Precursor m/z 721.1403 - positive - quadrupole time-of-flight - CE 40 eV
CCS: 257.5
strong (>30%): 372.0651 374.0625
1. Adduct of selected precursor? [2M+Na]+
2. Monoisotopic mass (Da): 349.0751
3. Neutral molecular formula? C14H20ClNO5S
4. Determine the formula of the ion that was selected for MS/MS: C28H40Cl2N2NaO10S2+
